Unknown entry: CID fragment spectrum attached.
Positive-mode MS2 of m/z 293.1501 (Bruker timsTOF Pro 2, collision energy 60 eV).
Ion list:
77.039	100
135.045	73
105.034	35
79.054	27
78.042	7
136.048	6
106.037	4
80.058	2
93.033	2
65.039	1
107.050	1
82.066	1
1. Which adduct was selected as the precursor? [M+H]+
2. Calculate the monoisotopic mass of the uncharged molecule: 292.1423
3. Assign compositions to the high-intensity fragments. 135.045 C8H7O2+; 105.034 C7H5O+; 79.054 C6H7+; 77.039 C6H5+
4. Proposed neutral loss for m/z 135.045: C7H14N2O2
5. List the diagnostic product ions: 77.039 = phenyl
6. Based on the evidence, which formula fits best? C15H20N2O4
7. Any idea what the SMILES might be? COCC1(C(N)=O)CCCN1Cc1cccc2c1OCO2
